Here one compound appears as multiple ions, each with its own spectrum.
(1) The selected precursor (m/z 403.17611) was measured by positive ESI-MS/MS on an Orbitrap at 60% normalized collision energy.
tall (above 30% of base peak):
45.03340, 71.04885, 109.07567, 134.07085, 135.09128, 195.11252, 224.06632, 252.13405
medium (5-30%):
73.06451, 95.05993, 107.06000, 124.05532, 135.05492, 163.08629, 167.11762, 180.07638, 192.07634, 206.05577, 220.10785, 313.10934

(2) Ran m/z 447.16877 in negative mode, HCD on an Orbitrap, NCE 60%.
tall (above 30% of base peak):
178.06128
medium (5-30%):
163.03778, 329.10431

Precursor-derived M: 402.1688 from 403.17611 as [M+H]+; 402.1706 from 447.16877 as [M+HCOO]-.
{"formula": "C20H23FN4O4", "smiles": "COCCCn1c(C(=O)Nc2ccc(C)c(F)c2)cc2c(=O)n(C)c(=O)n(C)c21"}
